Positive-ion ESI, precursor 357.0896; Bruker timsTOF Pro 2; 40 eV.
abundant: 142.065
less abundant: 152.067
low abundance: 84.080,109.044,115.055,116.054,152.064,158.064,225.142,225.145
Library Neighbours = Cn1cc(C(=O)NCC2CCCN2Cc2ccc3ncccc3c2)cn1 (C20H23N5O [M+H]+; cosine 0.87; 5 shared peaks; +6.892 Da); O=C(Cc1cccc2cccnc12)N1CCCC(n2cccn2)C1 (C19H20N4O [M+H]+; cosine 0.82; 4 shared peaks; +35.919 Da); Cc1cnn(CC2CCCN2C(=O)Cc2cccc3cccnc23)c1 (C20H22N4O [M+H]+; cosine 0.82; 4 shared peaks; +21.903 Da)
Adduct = [M+Na]+
Neutral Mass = 334.0987
Formula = C16H18N2O4S
Precursor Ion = C16H18N2NaO4S+
Rdbe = 9
Name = 2-methyl-1-[(quinolin-8-yl)methanesulfonyl]pyrrolidine-2-carboxylic acid
Smiles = c1cc(CS(=O)(=O)N2CCCC2(C)C(=O)O)c2ncccc2c1
